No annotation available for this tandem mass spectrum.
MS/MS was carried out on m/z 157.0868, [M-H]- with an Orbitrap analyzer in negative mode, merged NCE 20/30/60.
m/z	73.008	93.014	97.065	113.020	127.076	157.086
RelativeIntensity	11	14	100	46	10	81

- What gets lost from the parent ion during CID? CH2O (formaldehyde) to 127.076
- Anyone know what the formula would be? C8H14O3
- Top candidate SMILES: O=C(O)C1(CC(C)C)COC1
